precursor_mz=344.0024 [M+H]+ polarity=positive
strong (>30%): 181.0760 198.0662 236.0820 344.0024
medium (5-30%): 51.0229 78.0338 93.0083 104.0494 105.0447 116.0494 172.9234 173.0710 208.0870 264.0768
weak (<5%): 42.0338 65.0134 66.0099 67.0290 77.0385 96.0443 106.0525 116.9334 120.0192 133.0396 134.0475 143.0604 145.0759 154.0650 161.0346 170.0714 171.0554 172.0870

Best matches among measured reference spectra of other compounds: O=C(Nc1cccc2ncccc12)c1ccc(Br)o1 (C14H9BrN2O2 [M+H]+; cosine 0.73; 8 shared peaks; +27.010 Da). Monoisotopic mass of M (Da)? 342.9956. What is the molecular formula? C15H10BrN3O2. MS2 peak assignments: 264.0768 C15H10N3O2+; 236.0820 C14H10N3O+; 198.0662 C11H8N3O+; 172.9234 C5H2BrO2+; 116.9334 C3H2Br+; 51.0229 C4H3+. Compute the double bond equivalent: 12. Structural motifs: amide; benzene ring; furan; pyrimidine; aryl bromide. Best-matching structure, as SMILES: O=C(Nc1cnc(-c2ccccc2)nc1)c1ccc(Br)o1. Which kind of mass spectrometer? Orbitrap ID-X, MSn scans merged into one pseudo-MS2. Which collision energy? stepped or merged NCE 20/40/45/60.
